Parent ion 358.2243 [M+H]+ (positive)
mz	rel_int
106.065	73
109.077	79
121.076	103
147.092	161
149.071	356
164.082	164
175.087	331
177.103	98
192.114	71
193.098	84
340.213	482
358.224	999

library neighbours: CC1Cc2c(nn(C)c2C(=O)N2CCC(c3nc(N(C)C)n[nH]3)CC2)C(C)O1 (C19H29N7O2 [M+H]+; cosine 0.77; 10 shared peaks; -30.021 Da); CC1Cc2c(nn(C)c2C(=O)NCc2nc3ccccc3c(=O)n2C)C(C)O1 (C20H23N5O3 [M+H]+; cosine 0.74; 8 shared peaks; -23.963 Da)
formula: C19H27N5O2
fragments: 340.213 C19H26N5O+, 175.087 C10H11N2O+, 149.071 C8H9N2O+
neutral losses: H2O (water) to 340.213
smiles: Cn1nc2c(c1C(=O)N1CCC(c3cncn3C)CC1)CC(C)OC2C
instrument: Bruker timsTOF Pro 2
collision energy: stepped 20/40/60 eV
ccs: 198.7
